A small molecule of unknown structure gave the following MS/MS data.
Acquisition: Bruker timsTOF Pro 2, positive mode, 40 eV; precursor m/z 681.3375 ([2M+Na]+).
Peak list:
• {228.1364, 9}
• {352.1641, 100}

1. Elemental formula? C18H23N3O3
2. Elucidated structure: c1(OC)ccc(C2CCCCCN2C(=O)Nc2cc(C)on2)cc1
